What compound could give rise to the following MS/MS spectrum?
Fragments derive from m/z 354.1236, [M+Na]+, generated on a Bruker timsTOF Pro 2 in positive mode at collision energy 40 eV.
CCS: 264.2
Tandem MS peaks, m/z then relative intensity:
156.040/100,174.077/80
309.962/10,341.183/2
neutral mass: 331.1354
precursor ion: C17H21N3NaO2S+
fragments: 156.040 C8H7NNaO+
formula: C17H21N3O2S
groups: amide; benzene ring; thiazole
smiles: CCNc1nc(C(=O)N2Cc3ccccc3OC(C)(C)C2)cs1
name: 4-(2,2-dimethyl-2,3,4,5-tetrahydro-1,4-benzoxazepine-4-carbonyl)-N-ethyl-1,3-thiazol-2-amine
